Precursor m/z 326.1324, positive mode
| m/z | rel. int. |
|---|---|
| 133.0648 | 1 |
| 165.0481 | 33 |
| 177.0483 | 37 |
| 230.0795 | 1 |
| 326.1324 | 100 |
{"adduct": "[M+H]+", "formula": "C18H19N3OS", "fragments": "177.0483 C9H9N2S+; 165.0481 C8H9N2S+", "groups": "amide; benzene ring; thiophene; pyrazole", "smiles": "Cn1nc(-c2cccs2)cc1CNC(=O)CCc1ccccc1", "instrument": "Orbitrap ID-X", "collision_energy": "20% (normalized)"}
